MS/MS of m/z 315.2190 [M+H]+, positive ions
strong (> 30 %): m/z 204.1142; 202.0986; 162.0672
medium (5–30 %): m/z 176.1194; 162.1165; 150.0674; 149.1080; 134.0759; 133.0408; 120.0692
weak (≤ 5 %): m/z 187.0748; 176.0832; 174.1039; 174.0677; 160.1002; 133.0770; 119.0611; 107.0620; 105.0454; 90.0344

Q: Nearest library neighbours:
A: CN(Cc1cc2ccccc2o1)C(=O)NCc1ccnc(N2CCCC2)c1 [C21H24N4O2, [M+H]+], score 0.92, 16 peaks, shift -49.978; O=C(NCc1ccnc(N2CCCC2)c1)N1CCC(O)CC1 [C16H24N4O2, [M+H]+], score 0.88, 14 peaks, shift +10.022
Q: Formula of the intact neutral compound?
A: C18H26N4O
Q: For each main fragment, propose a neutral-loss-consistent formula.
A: 204.1142 C11H14N3O+; 202.0986 C11H12N3O+; 176.1194 C10H14N3+; 162.1165 C10H14N2+; 162.0672 C8H8N3O+; 150.0674 C7H8N3O+; 133.0408 C7H5N2O+; 120.0692 C7H8N2+
Q: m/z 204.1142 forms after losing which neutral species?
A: C7H13N
Q: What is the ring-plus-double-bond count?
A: 8
Q: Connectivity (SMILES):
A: C1(C(NC(=O)NCc2ccnc(N3CCCC3)c2)C2CC2)CC1
Q: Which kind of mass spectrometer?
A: Bruker timsTOF Pro 2
Q: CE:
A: 60 eV
Q: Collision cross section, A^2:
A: 184.5
